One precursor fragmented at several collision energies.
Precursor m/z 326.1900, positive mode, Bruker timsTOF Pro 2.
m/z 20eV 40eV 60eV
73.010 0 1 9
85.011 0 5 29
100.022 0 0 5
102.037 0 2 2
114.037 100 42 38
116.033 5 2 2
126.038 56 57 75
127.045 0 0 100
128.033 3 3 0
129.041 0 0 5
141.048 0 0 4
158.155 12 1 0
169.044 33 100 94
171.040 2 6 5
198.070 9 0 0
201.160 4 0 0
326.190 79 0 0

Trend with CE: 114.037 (C5H8NS+) dominant early, 127.045 (C6H9NS+) dominant late.
{"adduct": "[M+H]+", "formula": "C16H27N3O2S", "smiles": "Cc1nc(C)c(CNC(=O)NCC2CCOC2C(C)(C)C)s1", "name": "1-[(2-tert-butyloxolan-3-yl)methyl]-3-[(2,4-dimethyl-1,3-thiazol-5-yl)methyl]urea"}
